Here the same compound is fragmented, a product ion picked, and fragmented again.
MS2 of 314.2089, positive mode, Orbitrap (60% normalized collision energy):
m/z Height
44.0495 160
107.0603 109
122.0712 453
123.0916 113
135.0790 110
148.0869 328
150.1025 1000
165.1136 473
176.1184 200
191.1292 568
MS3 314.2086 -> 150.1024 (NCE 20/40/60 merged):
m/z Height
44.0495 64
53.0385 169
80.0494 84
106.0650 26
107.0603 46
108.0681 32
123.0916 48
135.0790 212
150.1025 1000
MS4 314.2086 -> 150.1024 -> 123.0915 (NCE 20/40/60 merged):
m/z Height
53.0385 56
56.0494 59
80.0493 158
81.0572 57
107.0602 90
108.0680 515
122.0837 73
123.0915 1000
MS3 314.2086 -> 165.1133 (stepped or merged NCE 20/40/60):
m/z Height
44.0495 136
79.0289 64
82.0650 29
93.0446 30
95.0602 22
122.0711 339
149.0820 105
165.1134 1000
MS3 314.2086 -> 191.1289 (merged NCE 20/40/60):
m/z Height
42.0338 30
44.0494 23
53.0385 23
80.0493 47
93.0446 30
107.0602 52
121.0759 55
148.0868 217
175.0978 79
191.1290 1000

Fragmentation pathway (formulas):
C16H24N7+ -(C8H12N4)-> C8H12N3+ -(CHN)-> C7H11N2+
C16H24N7+ -(C8H11N3)-> C8H13N4+
C16H24N7+ -(C6H9N3)-> C10H15N4+
Q: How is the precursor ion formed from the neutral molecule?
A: [M+H]+
Q: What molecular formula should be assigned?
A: C16H23N7
Q: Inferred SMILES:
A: CCc1cc(N2CCN(c3ccc(N(C)C)nn3)CC2)ncn1
